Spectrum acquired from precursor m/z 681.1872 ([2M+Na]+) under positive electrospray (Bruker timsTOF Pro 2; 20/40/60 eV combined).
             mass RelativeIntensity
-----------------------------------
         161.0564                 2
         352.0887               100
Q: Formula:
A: C14H14F3N3O3
